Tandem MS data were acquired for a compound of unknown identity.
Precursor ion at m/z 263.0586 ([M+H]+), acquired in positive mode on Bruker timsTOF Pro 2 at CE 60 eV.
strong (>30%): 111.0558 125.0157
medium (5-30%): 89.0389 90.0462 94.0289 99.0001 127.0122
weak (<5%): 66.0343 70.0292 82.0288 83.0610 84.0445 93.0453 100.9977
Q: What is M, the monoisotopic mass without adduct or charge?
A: 262.0509
Q: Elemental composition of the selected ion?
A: C13H12ClN2O2+
Q: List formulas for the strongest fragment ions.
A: 125.0157 C7H6Cl+, 111.0558 C5H7N2O+, 94.0289 C5H4NO+, 90.0462 C7H6+, 89.0389 C7H5+
Q: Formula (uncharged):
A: C13H11ClN2O2
Q: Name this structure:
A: 2-(4-chlorophenyl)-N-(4-hydroxypyridin-3-yl)acetamide
Q: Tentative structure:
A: O=C(Cc1ccc(Cl)cc1)Nc1cnccc1O
